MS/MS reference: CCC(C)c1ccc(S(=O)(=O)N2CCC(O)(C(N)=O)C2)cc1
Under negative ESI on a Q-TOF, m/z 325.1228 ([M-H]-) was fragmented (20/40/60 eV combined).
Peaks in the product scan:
63.9623 4 O2S-
133.1022 18 C10H13-
149.0975 3
162.1278 2
197.0643 100 C10H13O2S-
212.0759 6 C10H14NO2S-
226.0908 31 C11H16NO2S-
254.0862 5 C12H16NO3S-
280.1017 41 C14H18NO3S-
297.0917 10 C13H17N2O4S-
307.1111 3 C15H19N2O3S-
325.1232 74 C15H21N2O4S-
Ion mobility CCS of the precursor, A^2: 177.0
